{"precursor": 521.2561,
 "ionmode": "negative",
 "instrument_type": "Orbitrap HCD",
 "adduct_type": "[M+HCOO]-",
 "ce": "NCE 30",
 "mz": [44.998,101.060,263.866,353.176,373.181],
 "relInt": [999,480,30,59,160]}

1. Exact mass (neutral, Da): 476.2574
2. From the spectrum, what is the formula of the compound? C27H37FO6
3. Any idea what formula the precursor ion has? C28H38FO8-
4. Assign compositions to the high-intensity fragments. 353.176 C22H25O4-; 101.060 C5H9O2-; 44.998 CHO2-
5. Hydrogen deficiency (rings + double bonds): 9
6. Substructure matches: ester, ketone, alcohol, steroid-type tetracycle
7. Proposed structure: CCCCC(=O)OC1(C(=O)CO)C(C)CC2C3CCC4=CC(=O)C=CC4(C)C3(F)C(O)CC21C
8. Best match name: Betamethasone valerate
